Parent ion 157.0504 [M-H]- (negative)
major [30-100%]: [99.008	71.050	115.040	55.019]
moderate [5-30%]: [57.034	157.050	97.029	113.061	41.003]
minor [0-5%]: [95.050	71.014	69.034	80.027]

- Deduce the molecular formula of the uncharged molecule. C7H10O4
- Note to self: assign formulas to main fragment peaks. 115.040 C5H7O3-, 113.061 C6H9O2-, 99.008 C4H3O3-, 97.029 C5H5O2-, 71.050 C4H7O-, 57.034 C3H5O-, 55.019 C3H3O-, 41.003 C2HO-
- Losses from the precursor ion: CO2 (carbon dioxide) to 113.061, C2H4O2 (acetic acid) to 97.029
- So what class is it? Keto acids and derivatives / Medium-chain keto acids and derivatives
- SMILES: C(=O)(CCC(=O)O)CC(C)=O
- What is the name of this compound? 4,6-DIOXOHEPTANOIC ACID
- Which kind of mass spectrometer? Orbitrap ID-X, MSn scans merged into one pseudo-MS2
- Which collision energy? merged NCE 15/20/40/60
